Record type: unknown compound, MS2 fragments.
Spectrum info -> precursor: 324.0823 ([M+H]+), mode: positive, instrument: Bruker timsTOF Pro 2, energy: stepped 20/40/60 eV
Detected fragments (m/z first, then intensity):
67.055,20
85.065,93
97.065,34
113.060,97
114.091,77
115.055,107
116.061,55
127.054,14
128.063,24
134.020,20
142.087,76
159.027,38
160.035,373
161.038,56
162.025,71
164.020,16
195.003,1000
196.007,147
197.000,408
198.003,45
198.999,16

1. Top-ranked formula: C16H18ClNO2S
2. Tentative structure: Cc1c(CNC(=O)C2CCOCC2)sc2ccc(Cl)cc12
